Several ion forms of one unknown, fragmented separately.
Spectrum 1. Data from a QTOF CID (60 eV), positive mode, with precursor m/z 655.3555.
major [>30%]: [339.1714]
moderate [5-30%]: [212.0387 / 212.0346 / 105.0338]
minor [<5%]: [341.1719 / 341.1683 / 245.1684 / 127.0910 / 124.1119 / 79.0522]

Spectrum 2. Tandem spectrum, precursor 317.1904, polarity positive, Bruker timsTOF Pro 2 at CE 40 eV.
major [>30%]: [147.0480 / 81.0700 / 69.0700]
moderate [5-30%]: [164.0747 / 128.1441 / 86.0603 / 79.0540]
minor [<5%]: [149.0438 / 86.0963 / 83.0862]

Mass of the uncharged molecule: 316.1831 from 655.3555 as [2M+Na]+; 316.1831 from 317.1904 as [M+H]+.
State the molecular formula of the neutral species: C15H28N2O3S. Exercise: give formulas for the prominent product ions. from the [2M+Na]+ precursor, 339.1714 C15H28N2NaO3S+; 212.0387 C9H10NO3S+. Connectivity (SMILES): CC(C)N(CC1CCC1)C(=O)NCC1CCS(=O)(=O)CC1.
